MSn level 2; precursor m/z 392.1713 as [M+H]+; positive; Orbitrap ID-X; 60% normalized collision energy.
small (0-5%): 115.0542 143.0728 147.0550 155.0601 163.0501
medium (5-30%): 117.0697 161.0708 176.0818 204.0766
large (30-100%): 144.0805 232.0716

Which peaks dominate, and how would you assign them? 232.0716 C11H10N3O3+, 204.0766 C10H10N3O2+, 144.0805 C10H10N+. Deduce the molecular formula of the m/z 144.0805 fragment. C10H10N+. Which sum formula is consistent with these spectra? C21H21N5O3. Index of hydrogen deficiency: 14. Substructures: amide; benzene ring; pyridine; indole; pyrimidine. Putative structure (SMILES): Cc1cc(C(=O)NCCc2c[nH]c3ccccc23)c2c(=O)n(C)c(=O)n(C)c2n1. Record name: N-[2-(1H-INDOL-3-YL)ETHYL]-1,3,7-TRIMETHYL-2,4-DIOXO-1H,2H,3H,4H-PYRIDO[2,3-D]PYRIMIDINE-5-CARBOXAMIDE.
